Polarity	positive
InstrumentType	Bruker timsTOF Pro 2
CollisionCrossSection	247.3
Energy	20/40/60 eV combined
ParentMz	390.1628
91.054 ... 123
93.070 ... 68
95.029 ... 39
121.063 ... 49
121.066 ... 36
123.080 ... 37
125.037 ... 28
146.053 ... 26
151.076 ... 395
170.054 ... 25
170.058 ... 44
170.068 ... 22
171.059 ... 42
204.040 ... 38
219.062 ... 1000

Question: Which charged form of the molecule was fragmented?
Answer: [M+H]+
Question: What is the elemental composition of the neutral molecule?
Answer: C20H21F2N3O3
Question: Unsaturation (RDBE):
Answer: 11
Question: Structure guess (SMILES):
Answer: O=C(NCc1ccc(Oc2ccccc2F)c(F)c1)N1CCN(CC)C(=O)C1
